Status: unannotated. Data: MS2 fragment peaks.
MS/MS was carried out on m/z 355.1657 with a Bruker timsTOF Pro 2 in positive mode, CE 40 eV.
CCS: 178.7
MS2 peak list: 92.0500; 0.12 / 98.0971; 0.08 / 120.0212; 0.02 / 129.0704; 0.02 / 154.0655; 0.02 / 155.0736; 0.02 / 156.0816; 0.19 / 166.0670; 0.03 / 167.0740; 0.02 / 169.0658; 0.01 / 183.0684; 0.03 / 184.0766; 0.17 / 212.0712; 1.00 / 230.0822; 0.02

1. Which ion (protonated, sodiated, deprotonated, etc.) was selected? [M+H]+
2. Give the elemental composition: C20H22N2O4
3. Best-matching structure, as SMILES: O=C(NC1(C(=O)O)CCCCC1)c1cccc(OCc2cccnc2)c1
